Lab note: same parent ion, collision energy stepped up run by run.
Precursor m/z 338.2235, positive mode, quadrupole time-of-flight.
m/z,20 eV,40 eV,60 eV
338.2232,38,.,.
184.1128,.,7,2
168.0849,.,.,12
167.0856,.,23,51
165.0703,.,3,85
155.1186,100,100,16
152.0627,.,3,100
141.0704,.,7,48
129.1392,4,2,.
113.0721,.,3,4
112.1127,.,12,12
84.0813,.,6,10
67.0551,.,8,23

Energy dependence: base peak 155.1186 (C8H15N2O+) at low CE -> 152.0627 (C12H8+) at high CE.
Adduct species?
[M+H]+
Note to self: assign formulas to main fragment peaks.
167.0856 C13H11+, 165.0703 C13H9+, 155.1186 C8H15N2O+, 152.0627 C12H8+, 141.0704 C11H9+, 112.1127 C7H14N+, 84.0813 C5H10N+, 67.0551 C5H7+
Deduce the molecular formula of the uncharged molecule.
C21H27N3O
Structure, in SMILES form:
CN(C)C1CC(CNC(=O)NC2CC2c2ccc3ccccc3c2)C1
